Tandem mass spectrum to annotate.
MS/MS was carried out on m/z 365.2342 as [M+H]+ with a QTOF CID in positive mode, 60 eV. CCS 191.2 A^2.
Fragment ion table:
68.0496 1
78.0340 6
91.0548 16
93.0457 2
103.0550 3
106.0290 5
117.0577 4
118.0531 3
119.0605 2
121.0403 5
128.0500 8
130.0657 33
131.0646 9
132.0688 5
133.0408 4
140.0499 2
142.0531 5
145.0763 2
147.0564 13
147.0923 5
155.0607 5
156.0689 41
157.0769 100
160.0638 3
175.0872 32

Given [M+H]+, one obtains M = 365.2342 - 1.0073 = 364.2269 Da.
10 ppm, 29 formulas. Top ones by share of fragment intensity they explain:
C19H29FN4O2 -1.5 ppm, 93%
C22H28N4O +1.7 ppm, 95%
C20H33N2O2P -2.9 ppm, 93%
C19H32N4OS -7.6 ppm, 96%
Coverage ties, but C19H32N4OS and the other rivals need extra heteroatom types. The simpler C22H28N4O is right (+1.7 ppm; RDBE 11).
Given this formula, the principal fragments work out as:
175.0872 C10H11N2O+, loss of C12H18N2
157.0769 C10H9N2+, loss of C12H20N2O
156.0689 C10H8N2+, loss of C12H21N2O
155.0607 C10H7N2+, loss of C12H22N2O
147.0564 C8H7N2O+, loss of C14H22N2
130.0657 C9H8N+, loss of C13H21N3O
128.0500 C9H6N+, loss of C13H23N3O
91.0548 C7H7+, loss of C15H22N4O; benzyl/tropylium
78.0340 C5H4N+, loss of C17H25N3O
For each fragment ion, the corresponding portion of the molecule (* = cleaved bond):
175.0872 *C(=O)c1cccnc1N1CCCC1
91.0548 *Cc1ccccc1
78.0340 *c1cccnc1*
Result: N-(1-benzylpiperidin-4-yl)-2-(pyrrolidin-1-yl)pyridine-3-carboxamide | C22H28N4O | O=C(NC1CCN(Cc2ccccc2)CC1)c1cccnc1N1CCCC1
